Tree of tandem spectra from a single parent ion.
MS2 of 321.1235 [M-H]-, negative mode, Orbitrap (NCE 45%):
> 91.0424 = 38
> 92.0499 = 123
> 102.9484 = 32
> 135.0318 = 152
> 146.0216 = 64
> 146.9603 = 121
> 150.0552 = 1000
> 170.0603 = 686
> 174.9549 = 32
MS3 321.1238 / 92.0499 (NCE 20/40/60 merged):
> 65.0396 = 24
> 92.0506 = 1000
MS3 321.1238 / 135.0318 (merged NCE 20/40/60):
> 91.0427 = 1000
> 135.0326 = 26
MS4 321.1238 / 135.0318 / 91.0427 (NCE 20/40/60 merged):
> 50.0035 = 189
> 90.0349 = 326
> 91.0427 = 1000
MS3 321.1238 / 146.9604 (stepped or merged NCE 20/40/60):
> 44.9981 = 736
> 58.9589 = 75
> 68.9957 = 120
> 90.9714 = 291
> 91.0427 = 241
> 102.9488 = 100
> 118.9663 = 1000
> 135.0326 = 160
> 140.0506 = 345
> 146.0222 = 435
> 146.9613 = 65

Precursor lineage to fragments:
C19H17N2O3-, minus C13H11NO3 gives C6H6N-
C19H17N2O3-, minus C12H12NO gives C7H5NO2-, minus CO2 gives C6H5N-
{"formula": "C19H18N2O3", "name": "METHYL 3-[3-(1H-INDOL-4-YL)PROPANAMIDO]BENZOATE", "smiles": "COC(=O)c1cccc(NC(=O)CCc2cccc3[nH]ccc23)c1"}
